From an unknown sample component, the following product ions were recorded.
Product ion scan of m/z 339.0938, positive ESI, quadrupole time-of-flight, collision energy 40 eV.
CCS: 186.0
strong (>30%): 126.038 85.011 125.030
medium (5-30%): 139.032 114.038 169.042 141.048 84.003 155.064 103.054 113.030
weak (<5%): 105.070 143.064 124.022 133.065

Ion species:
[M+H]+
Neutral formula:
C16H19ClN2O2S
Substructure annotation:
amide, benzene ring, thiazole, aryl chloride
Inferred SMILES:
Cc1nc(CCNC(=O)COc2cc(C)c(Cl)c(C)c2)cs1
